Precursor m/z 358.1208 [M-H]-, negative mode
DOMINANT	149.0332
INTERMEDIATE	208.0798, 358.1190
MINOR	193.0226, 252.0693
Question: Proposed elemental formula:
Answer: C16H20F3N3OS
Question: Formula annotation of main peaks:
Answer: 208.0798 C11H14NOS-, 149.0332 C5H4F3N2-
Question: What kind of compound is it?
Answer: Azoles / Pyrazoles
Question: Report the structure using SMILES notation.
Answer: CC(C)CC(C)c1sccc1NC(=O)c1cn(C)nc1C(F)(F)F
Question: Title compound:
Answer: Penthiopyrad
Question: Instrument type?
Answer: Orbitrap ID-X
Question: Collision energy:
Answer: 30% (normalized)
